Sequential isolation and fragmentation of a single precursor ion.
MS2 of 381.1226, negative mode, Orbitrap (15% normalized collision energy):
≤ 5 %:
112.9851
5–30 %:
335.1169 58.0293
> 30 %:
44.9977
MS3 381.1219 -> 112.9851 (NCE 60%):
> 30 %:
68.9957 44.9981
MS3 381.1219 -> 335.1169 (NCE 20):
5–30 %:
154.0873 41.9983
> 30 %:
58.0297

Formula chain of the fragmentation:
C18H22ClN2O5- -(CH2O2)-> C17H20ClN2O3-
What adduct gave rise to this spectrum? [M+HCOO]-
Candidate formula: C17H21ClN2O3
Deduced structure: CC(=O)NC(CC(=O)N1CCOCC12CC2)c1ccc(Cl)cc1
